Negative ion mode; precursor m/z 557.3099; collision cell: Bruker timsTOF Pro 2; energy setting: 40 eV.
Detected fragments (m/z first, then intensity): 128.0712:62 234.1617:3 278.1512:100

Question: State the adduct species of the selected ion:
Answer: [2M-H]-
Question: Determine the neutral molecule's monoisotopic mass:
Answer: 279.1583
Question: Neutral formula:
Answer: C14H21N3O3
Question: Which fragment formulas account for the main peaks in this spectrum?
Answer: 278.1512 C14H20N3O3-, 234.1617 C13H20N3O-, 128.0712 C6H10NO2-
Question: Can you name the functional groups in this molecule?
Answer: carboxylic acid, amide, piperidine, pyrazole
Question: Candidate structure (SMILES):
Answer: Cc1nn(C)c(C)c1CC(=O)N1CCC(C(=O)O)CC1
